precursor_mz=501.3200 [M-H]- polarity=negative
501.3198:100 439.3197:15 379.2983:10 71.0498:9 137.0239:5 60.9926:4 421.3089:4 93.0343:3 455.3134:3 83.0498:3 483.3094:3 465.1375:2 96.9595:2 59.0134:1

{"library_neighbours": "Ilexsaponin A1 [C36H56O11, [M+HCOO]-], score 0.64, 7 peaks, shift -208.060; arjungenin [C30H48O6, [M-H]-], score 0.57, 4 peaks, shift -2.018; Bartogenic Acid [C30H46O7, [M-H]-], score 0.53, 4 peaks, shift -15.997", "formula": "C30H46O6", "precursor_ion": "C30H45O6-", "fragments": "439.3197 C29H43O3-; 379.2983 C27H39O-; 71.0498 C4H7O-", "name": "Ilexgenin A", "smiles": "CC1CCC2(C(=O)O)CCC3(C)C(=CCC4C5(C)CCC(O)C(C)(C(=O)O)C5CCC43C)C2C1(C)O", "main_family": "Aquifoliaceae", "instrument": "Orbitrap ID-X, MSn scans merged into one pseudo-MS2", "collision_energy": "stepped or merged NCE 20/40/60"}
